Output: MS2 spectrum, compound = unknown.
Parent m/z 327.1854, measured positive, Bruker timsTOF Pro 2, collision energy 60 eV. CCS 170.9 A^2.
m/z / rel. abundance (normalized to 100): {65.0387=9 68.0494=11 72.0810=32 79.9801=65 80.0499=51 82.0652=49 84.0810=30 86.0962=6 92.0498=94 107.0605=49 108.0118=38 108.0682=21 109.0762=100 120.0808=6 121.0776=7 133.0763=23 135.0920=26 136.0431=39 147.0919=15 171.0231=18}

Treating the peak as [M+H]+ leaves a neutral of 327.1854 - 1.0073 = 326.1781 Da.
10 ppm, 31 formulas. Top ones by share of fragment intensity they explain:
C13H20F2N8 +0.7 ppm, 90%
C15H26N4O2S +1.5 ppm, 96%
C20H23FN2O -4.0 ppm, 88%
C17H24F2N2O2 -7.5 ppm, 88%
C15H23FN4O3 +8.3 ppm, 88%
With C15H26N4O2S, the peak at m/z 79.9801 becomes H2NO2S+; with C13H20F2N8 it stays unassigned.
Final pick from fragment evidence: C15H26N4O2S, at +1.5 ppm, RDBE 5.
Here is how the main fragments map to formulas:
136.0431 C4H10NO2S+, loss of C11H17N3
109.0762 C6H9N2+, loss of C9H18N2O2S
107.0605 C6H7N2+, loss of C9H20N2O2S
92.0498 C6H6N+, loss of C9H21N3O2S
82.0652 C5H8N+, loss of C10H19N3O2S
80.0499 C5H6N+, loss of C10H21N3O2S
79.9801 H2NO2S+, loss of C15H25N3
For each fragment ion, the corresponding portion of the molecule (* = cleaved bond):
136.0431 *S(=O)(=O)N(CC)CC
109.0762 *Nc1cccc(C)n1
107.0605 *Nc1cccc(C)n1
92.0498 *c1cccc(C)n1
What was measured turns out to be CCN(CC)S(=O)(=O)N1CCC(Nc2cccc(C)n2)CC1, i.e. C15H26N4O2S.
